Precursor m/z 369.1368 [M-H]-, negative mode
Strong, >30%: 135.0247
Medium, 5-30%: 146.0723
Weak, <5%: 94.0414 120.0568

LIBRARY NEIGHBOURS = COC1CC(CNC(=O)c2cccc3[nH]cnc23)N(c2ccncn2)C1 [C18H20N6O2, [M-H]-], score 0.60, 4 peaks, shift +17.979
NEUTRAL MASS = 370.1441
FORMULA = C19H19FN4O3
PRECURSOR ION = C19H18FN4O3-
FRAGMENTS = 146.0723 C8H8N3-; 135.0247 C8H4FO-; 94.0414 C4H4N3-
NAME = 6-fluoro-N-{[(2S,4S)-4-methoxy-1-(pyrimidin-4-yl)pyrrolidin-2-yl]methyl}-1-benzofuran-3-carboxamide
SMILES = COC1CC(CNC(=O)c2coc3cc(F)ccc23)N(c2ccncn2)C1
INSTRUMENT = Bruker timsTOF Pro 2
COLLISION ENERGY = 40 eV
CCS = 189.8
